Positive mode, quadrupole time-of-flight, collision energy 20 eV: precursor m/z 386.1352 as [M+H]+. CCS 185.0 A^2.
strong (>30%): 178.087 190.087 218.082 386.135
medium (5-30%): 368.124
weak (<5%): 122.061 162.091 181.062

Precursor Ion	C19H20N3O6+
Neutral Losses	H2O (water) to 368.124
Formula	C19H19N3O6
Smiles	COc1ccc([N+](=O)[O-])cc1NC(=O)COc1cccc(N2CCCC2=O)c1
